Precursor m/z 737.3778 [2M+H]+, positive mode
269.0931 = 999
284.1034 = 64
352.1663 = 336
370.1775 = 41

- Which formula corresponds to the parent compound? C20H24N4O3
- Assign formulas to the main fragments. 352.1663 C20H22N3O3+; 284.1034 C15H14N3O3+; 269.0931 C15H13N2O3+
- Resolved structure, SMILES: Cc1ccc(NC(=O)c2cc(C(N)=O)cn2C)cc1C(=O)N1CCCCC1
- Which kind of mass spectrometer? Bruker timsTOF Pro 2
- Energy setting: 60 eV
- CCS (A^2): 264.7
